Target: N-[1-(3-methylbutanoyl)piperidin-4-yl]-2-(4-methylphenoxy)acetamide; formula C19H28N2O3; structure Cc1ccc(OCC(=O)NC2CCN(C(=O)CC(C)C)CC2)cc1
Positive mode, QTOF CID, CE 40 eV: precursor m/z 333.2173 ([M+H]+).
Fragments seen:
| m/z | rel. int. | ion |
|---|---|---|
| 82.0658 | 5 | C5H8N+ |
| 83.0734 | 2 | C5H9N+ |
| 84.0813 | 100 | C5H10N+ |
| 85.0647 | 2 | C5H9O+ |
| 91.0548 | 3 | C7H7+ |
| 93.0702 | 2 | C7H9+ |
| 121.0657 | 18 | C8H9O+ |
| 125.0838 | 4 | C7H11NO+ |
| 142.1104 | 5 | C7H14N2O+ |
| 166.0861 | 5 | C9H12NO2+ |
| 232.1340 | 12 | C14H18NO2+ |
| 249.1609 | 40 | C14H21N2O2+ |
